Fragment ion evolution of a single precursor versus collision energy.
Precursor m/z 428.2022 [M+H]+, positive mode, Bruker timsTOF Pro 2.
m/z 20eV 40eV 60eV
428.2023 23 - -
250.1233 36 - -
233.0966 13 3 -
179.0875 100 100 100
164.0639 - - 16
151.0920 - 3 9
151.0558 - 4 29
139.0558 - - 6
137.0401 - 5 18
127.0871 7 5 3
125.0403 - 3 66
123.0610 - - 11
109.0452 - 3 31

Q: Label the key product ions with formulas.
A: 250.1233 C14H17FNO2+; 179.0875 C11H12FO+; 151.0558 C9H8FO+; 137.0401 C8H6FO+; 125.0403 C7H6FO+; 123.0610 C8H8F+; 109.0452 C7H6F+
Q: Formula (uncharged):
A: C20H30FN3O4S
Q: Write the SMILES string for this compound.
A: CCN(C1CCN(C(=O)NC2CC(C)(C)Oc3cc(F)ccc32)CC1)S(C)(=O)=O
